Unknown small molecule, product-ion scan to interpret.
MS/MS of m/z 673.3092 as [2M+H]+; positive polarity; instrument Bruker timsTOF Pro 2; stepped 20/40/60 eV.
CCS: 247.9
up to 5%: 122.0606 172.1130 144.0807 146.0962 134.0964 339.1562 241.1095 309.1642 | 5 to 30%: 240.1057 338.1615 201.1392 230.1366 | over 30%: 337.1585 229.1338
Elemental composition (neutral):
C17H24N2O3S
Identify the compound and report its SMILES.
CC(C)S(=O)(=O)Cc1cccc(NC2CCN(C3CC3)C2=O)c1
